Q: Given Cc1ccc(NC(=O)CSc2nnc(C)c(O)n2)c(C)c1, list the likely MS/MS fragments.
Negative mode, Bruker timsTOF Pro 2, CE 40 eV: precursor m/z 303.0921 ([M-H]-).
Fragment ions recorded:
- (97.9696,0.068)
- (142.0079,0.653) "C4H4N3OS-"
- (145.0772,1.000)
- (156.0238,0.209) "C5H6N3OS-"
- (182.0028,0.064) "C6H4N3O2S-"
- (229.1092,0.636)
Collision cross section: 181.9
